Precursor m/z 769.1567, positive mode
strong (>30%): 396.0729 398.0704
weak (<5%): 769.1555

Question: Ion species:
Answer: [2M+Na]+
Question: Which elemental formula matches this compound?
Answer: C18H16ClN3O4
Question: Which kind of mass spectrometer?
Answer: Bruker timsTOF Pro 2
Question: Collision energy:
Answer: 20 eV
Question: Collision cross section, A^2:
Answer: 284.4
